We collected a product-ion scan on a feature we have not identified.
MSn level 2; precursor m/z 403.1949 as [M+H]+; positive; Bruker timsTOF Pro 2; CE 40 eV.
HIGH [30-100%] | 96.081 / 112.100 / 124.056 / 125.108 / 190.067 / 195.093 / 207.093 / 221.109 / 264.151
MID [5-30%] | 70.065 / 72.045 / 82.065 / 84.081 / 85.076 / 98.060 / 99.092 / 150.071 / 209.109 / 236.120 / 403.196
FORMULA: C21H24F2N4O2
SMILES: O=C(CN1CCCN(CC(=O)Nc2ccc(F)cc2)CC1)Nc1ccc(F)cc1
NAME: N-(4-fluorophenyl)-2-(4-{[(4-fluorophenyl)carbamoyl]methyl}-1,4-diazepan-1-yl)acetamide
